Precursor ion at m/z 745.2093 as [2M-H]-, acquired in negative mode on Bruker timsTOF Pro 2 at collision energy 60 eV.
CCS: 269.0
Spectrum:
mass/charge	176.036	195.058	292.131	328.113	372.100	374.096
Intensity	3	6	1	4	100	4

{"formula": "C20H20ClNO4", "fragments": "372.100 C20H19ClNO4-; 195.058 C11H12ClO-", "groups": "carboxylic acid, amide, benzene ring, aryl chloride", "smiles": "O=C(O)c1ccc(CNC(=O)C2(c3ccc(Cl)cc3)CCOCC2)cc1"}
